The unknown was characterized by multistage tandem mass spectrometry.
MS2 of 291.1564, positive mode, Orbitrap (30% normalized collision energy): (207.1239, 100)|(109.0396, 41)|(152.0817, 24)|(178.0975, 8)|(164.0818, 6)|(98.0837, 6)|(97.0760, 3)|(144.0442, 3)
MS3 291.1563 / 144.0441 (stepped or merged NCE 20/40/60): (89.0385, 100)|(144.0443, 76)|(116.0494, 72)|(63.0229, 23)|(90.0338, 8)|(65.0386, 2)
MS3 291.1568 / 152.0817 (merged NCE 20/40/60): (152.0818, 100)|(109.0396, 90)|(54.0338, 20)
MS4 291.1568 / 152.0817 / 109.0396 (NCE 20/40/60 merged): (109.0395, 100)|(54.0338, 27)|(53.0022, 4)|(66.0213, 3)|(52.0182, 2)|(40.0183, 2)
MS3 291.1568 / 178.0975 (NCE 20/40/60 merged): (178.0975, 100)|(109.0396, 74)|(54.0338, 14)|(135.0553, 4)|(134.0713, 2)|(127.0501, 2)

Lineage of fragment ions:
C13H19N6O2+, minus C6H9N3O gives C7H10N3O+, minus C2H5N gives C5H5N2O+
C13H19N6O2+, minus C4H7N3O gives C9H12N3O+
1. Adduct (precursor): [M+H]+
2. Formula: C13H18N6O2
3. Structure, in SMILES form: c1(C)nc(CN2CCN(C(=O)c3ccnn3C)CC2)no1
